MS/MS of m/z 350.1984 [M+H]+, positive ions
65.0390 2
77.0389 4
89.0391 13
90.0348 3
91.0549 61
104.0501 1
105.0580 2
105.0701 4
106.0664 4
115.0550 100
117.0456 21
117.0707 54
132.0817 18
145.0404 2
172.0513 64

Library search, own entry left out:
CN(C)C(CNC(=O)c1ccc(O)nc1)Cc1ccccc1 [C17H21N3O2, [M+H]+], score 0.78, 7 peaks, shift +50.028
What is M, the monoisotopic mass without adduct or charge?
349.1903
Which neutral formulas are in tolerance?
C20H23N5O (+2.5 ppm), C14H25F2N5O3 (-4.1 ppm), C19H27NO5 (+6.3 ppm); 27 CHNOPSFCl formulas within 10 ppm
So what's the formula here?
C20H23N5O
Main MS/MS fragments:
172.0513 C9H6N3O+; 132.0817 C9H10N+; 117.0707 C9H9+; 115.0550 C9H7+; 91.0549 C7H7+
Diagnostic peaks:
91.0549 = benzyl/tropylium, 77.0389 = phenyl
Inferred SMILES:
c1(CNC(=O)c2cnn(-c3ccccc3)n2)ccc(CCN(C)C)cc1
Which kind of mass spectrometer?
Bruker timsTOF Pro 2
Which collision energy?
60 eV
CCS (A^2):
188.4
